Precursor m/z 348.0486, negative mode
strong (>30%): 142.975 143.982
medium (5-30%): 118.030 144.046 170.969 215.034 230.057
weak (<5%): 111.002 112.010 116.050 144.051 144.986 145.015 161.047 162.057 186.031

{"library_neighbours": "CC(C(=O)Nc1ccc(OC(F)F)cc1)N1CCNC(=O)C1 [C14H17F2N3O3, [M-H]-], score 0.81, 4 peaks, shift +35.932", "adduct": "[M-H]-", "candidate_formulas": "C15H15N3O3S2 (+1.1 ppm), C9H21Cl2N5OS2 (-1.7 ppm), C18H6F3N5 (-4.7 ppm), C17H13F2NO3S (-7.3 ppm); 106 CHNOPSFCl formulas within 10 ppm", "formula": "C15H15N3O3S2", "fragments": "144.046 C9H6NO-, 143.982 C4H4N2S2-, 142.975 C4H3N2S2-", "smiles": "CSc1sc(NC(=O)c2cccc3c2OC(C)C(=O)N3)nc1C", "instrument": "Bruker timsTOF Pro 2", "collision_energy": "60 eV", "ccs": "184.5"}
